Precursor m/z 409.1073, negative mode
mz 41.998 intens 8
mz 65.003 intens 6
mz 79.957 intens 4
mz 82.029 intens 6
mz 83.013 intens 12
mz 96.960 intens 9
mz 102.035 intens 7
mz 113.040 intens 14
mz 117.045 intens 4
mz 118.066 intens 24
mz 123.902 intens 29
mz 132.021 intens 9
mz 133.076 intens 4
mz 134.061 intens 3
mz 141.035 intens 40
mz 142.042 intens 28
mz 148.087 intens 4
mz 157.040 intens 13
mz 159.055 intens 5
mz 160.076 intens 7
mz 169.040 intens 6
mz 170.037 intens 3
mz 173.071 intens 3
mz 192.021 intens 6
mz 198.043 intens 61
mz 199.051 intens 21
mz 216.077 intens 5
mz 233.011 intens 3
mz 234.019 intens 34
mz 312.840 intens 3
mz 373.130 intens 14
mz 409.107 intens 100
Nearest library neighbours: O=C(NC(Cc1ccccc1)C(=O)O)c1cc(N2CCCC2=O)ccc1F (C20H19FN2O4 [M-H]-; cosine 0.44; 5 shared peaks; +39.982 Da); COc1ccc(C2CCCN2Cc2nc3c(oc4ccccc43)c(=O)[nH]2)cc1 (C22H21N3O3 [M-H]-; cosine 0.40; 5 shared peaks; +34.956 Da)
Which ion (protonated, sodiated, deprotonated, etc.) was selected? [M-H]-
Which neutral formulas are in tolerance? C21H19ClN4O3 (0.0 ppm), C12H21ClFN8O3P (-0.3 ppm), C20H11FN10 (-1.6 ppm), C26H18O5 (-2.1 ppm), C17H25F2O5PS (+4.2 ppm); 113 CHNOPSFCl formulas within 5 ppm
Give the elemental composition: C21H19ClN4O3
Assign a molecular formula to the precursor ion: C21H18ClN4O3-
Assign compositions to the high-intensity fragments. 373.130 C21H17N4O3-, 199.051 C11H7N2O2-, 160.076 C10H10NO-, 157.040 C9H5N2O-, 141.035 C10H5O-, 118.066 C8H8N-, 102.035 C7H4N-, 41.998 CNO-
Neutral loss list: ClH (hydrogen chloride) to 373.130
Translate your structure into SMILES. CC(=O)Nc1cccc(C(C)=NNC(=O)c2c(-c3ccccc3Cl)noc2C)c1
Which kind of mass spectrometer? Orbitrap ID-X, MSn scans merged into one pseudo-MS2
Energy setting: merged NCE 20/30/40/60
